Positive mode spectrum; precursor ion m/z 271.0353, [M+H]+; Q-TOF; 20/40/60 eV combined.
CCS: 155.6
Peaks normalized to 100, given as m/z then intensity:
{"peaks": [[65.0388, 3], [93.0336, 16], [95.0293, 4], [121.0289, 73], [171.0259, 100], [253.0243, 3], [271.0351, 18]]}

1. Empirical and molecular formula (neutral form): C11H8F2N2O2S
2. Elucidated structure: C(F)(F)Oc1ccc(C(=O)Nc2nccs2)cc1
